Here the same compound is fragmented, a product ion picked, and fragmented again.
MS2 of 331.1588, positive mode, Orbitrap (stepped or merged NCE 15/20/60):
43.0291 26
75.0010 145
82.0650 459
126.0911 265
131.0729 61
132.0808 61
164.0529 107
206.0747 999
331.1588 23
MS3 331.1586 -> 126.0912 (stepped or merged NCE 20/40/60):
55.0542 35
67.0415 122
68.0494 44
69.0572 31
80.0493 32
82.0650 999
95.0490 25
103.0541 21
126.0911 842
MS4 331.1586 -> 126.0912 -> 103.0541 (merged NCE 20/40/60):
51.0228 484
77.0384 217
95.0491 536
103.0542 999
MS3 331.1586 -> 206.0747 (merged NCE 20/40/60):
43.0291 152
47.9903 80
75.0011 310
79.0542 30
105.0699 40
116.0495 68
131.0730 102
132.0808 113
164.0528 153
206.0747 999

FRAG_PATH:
C17H23N4OS+ -(C10H11N3S)-> C7H12NO+
C17H23N4OS+ -(C7H11NO)-> C10H12N3S+
Precursor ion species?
[M+H]+
Write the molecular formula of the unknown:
C17H22N4OS
Structure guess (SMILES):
Cc1cc(C)cc(-c2nnc(NC(=O)CCC3CCNC3)s2)c1
